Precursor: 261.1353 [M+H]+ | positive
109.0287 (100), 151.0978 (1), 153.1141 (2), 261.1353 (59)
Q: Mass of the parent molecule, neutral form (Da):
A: 260.1273
Q: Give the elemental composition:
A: C13H16N4O2
Q: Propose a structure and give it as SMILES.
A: o1ccc(C(=O)N2CCn3c(CC)nnc3C2)c1C
Q: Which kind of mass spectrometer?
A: Bruker timsTOF Pro 2
Q: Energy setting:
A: stepped 20/40/60 eV
Q: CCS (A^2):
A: 159.0
